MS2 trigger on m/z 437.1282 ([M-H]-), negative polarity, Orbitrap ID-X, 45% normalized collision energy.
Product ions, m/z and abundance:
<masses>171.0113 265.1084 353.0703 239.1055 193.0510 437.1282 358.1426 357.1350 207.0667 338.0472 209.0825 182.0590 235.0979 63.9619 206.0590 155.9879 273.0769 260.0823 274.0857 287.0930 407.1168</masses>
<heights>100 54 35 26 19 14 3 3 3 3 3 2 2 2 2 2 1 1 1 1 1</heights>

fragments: 353.0703 C17H13N4O3S-; 265.1084 C15H13N4O-; 171.0113 C7H7O3S-
formula: C22H22N4O4S
smiles: COc1ccc(S(=O)(=O)c2c(N)n(CC3CCCO3)c3nc4ccccc4nc23)cc1
